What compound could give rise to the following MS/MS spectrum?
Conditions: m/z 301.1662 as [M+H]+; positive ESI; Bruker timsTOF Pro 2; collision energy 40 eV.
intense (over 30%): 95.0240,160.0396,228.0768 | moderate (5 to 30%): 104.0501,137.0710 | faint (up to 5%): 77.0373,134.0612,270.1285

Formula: C16H20N4O2
Smiles: CCCn1nccc1C(=O)Nc1ccc(C)cc1C(=O)NC
Name: N-[4-methyl-2-(methylcarbamoyl)phenyl]-1-propyl-1H-pyrazole-5-carboxamide
